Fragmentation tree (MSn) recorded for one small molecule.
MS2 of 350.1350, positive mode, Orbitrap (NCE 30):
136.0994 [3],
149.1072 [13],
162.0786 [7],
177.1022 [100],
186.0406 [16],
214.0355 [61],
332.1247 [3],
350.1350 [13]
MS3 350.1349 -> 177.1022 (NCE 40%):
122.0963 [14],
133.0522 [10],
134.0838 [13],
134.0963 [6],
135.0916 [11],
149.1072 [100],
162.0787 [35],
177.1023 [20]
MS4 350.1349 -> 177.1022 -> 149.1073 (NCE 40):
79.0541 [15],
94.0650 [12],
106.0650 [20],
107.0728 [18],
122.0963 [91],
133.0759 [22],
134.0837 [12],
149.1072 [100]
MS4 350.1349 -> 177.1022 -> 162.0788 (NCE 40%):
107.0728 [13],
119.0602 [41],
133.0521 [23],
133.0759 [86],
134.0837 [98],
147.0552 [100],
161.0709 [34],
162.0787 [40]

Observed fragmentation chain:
C17H24N3OS2+ -(C7H11NS2)-> C10H13N2O+ -(CO)-> C9H13N2+
C17H24N3OS2+ -(C7H11NS2)-> C10H13N2O+ -(CH3)-> C9H10N2O+
{"adduct": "[M+H]+", "formula": "C17H23N3OS2", "smiles": "CN(C)c1ccc(NC(=O)CSc2nc(C(C)(C)C)cs2)cc1"}
